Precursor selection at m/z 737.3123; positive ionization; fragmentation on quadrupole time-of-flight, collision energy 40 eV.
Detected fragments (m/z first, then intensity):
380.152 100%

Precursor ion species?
[2M+Na]+
Composition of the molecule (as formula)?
C18H23N5OS
Precursor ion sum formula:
C36H46N10NaO2S2+
Assign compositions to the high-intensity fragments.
380.152 C18H23N5NaOS+
What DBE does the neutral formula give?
10
